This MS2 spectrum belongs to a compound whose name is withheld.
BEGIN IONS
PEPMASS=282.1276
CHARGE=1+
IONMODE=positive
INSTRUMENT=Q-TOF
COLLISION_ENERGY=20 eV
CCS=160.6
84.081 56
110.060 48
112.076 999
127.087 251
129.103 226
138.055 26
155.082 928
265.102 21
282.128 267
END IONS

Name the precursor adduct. [M+H]+. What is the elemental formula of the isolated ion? C13H20N3O2S+. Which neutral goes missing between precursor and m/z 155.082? C6H9NS. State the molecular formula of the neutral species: C13H19N3O2S. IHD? 6. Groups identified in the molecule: amide, urea, piperidine, thiophene. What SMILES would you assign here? NC(=O)C1CCN(C(=O)NCCc2cccs2)CC1.
